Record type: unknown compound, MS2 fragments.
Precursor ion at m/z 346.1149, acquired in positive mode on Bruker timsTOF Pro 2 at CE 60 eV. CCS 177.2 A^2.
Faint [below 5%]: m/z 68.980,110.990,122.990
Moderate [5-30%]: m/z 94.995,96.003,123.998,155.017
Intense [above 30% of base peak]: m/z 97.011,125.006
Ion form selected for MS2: [M+H]+. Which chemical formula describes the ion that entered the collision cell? C15H24NO4S2+. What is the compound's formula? C15H23NO4S2. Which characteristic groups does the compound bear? amide, methoxy, thiophene. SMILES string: COCc1csc(C(=O)N2CCS(=O)(=O)CC2C(C)(C)C)c1. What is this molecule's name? 3-tert-butyl-4-[4-(methoxymethyl)thiophene-2-carbonyl]-1lambda6-thiomorpholine-1,1-dione.
